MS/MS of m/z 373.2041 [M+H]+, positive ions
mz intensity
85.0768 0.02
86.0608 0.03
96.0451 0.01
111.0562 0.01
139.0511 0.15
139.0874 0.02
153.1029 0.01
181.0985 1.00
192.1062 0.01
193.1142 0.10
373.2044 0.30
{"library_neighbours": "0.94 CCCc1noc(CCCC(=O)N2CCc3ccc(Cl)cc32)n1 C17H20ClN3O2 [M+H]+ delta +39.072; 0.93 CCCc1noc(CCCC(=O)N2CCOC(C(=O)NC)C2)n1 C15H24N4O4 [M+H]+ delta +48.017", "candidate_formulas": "C22H29ClN2O (0.0 ppm), C20H25FN4O2 (+1.8 ppm), C10H29N8O5P (-8.1 ppm), C19H33ClN2OS (-9.1 ppm); 63 CHNOPSFCl formulas within 10 ppm", "formula": "C20H25FN4O2", "fragments": "193.1142 C11H14FN2+, 181.0985 C9H13N2O2+, 139.0511 C6H7N2O2+, 86.0608 C4H8NO+", "name": "1-(4-cyclopropyl-7-fluoro-1,2,3,4-tetrahydroquinoxalin-1-yl)-4-(3-propyl-1,2,4-oxadiazol-5-yl)butan-1-one", "smiles": "CCCc1noc(CCCC(=O)N2CCN(C3CC3)c3ccc(F)cc32)n1", "instrument": "Bruker timsTOF Pro 2", "collision_energy": "20 eV", "ccs": "192.7"}
